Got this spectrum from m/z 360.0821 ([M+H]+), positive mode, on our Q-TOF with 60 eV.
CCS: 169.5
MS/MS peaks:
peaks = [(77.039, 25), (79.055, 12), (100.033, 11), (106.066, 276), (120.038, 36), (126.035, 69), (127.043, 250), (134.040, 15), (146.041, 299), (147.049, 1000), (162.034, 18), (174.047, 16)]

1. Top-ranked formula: C17H14FN3O3S
2. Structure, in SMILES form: C(N)(=O)Cc1ccc(NS(=O)(=O)c2ccc(F)c3ncccc23)cc1
